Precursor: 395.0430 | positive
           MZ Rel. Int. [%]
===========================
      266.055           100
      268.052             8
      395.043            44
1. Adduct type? [M+H]+
2. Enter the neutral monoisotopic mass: 394.0351
3. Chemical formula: C17H19BrN2O2S
4. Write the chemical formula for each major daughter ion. 266.055 C13H17BrN+
5. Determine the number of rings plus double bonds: 9
6. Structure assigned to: 2-({2-[(3-bromophenyl)methyl]piperidin-1-yl}methyl)-1,3-thiazole-4-carboxylic acid
7. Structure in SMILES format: O=C(O)c1csc(CN2CCCCC2Cc2cccc(Br)c2)n1
8. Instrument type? Bruker timsTOF Pro 2
9. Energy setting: 20 eV
10. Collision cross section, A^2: 176.1
